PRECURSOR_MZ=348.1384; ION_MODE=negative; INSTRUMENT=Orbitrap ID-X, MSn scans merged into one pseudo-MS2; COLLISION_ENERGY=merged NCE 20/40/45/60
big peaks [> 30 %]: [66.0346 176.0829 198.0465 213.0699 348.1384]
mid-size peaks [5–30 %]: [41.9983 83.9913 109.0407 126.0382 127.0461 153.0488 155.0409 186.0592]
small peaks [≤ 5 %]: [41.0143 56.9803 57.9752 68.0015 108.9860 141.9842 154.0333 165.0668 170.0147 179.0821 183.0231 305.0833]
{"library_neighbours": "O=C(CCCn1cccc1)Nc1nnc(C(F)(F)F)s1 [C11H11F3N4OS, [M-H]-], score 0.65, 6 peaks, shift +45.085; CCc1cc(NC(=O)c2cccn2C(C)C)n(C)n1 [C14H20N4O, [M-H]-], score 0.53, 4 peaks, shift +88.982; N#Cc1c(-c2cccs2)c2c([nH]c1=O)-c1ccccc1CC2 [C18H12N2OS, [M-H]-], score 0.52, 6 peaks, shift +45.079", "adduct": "[M-H]-", "neutral_mass": "349.1460", "candidate_formulas": "C17H23N3O3S (-1.0 ppm), C11H22F3N3O6 (-1.1 ppm), C13H27F3NO2PS (+1.3 ppm); 32 CHNOPSFCl formulas within 5 ppm", "formula": "C17H23N3O3S", "fragments": "213.0699 C9H13N2O2S-; 198.0465 C8H10N2O2S-; 66.0346 C4H4N-", "smiles": "COC(=O)c1nc(NC(=O)CCCn2cccc2)sc1CC(C)C"}
